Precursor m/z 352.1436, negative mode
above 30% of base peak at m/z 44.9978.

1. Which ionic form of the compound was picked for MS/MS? [M+HCOO]-
2. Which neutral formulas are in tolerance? C16H22ClN3O (+0.8 ppm), C14H18FN5O2 (+3.1 ppm), C14H26FNOS2 (+4.6 ppm); 12 CHNOPSFCl formulas within 5 ppm
3. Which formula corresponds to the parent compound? C16H22ClN3O
4. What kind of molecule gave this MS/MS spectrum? Phenylbutylamines
5. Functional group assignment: alcohol, benzene ring, aryl chloride
6. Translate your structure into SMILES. CC(C)(C)C(O)(CCc1ccc(Cl)cc1)Cn1cncn1
7. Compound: Tebuconazole
8. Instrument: Orbitrap ID-X
9. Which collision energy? stepped or merged NCE 15/20/60
